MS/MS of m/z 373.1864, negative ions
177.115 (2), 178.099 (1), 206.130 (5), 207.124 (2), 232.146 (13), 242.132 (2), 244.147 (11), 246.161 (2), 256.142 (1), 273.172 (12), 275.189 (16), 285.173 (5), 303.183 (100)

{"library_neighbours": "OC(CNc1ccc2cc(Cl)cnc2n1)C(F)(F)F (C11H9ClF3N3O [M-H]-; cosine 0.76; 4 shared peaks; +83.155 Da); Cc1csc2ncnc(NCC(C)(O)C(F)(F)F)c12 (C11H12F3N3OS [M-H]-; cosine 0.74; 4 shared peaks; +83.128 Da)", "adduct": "[M-H]-", "neutral_mass": "374.1930", "candidate_formulas": "C17H25F3N4O2 (+1.9 ppm), C17H34ClF2O2P (-4.3 ppm), C22H25F3N2 (-8.8 ppm); 67 CHNOPSFCl formulas within 10 ppm", "formula": "C17H25F3N4O2", "fragments": "303.183 C16H23N4O2-, 273.172 C15H21N4O-, 232.146 C13H18N3O-, 206.130 C11H16N3O-", "smiles": "O=C(Nc1c[nH]nc1C1CCCN(CC(O)C(F)(F)F)C1)C1CCCC1", "instrument": "Bruker timsTOF Pro 2", "collision_energy": "40 eV", "ccs": "195.2"}
